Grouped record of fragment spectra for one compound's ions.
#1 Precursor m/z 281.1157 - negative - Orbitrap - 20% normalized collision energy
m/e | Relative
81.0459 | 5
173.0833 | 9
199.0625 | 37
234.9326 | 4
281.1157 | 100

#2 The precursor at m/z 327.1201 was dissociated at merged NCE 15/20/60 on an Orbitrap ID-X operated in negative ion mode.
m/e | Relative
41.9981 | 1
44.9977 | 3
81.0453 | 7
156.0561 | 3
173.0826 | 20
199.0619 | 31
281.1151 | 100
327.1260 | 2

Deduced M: 282.1230 from 281.1157 as [M-H]-, 282.1219 from 327.1201 as [M+HCOO]-.
1. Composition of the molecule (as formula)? C14H14N6O
2. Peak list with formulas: from the [M-H]- precursor, 199.0625 C10H7N4O-; 173.0833 C9H9N4-; 81.0459 C4H5N2-
3. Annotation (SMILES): Cc1nc(-c2cccc(NC(=O)c3cnn(C)c3)c2)n[nH]1
